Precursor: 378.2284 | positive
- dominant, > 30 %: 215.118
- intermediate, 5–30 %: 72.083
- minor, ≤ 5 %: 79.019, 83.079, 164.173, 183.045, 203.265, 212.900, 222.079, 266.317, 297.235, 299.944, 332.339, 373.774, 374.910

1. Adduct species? [M+H]+
2. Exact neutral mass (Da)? 377.2216
3. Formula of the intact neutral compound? C22H27N5O
4. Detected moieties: amide; tertiary amine; benzene ring; pyridine; indole; piperazine
5. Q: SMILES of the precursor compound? CN(C)CCn1cc(C(=O)N2CCN(c3ccccn3)CC2)c2ccccc21
6. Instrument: Bruker timsTOF Pro 2
7. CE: stepped 20/40/60 eV
8. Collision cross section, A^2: 202.6
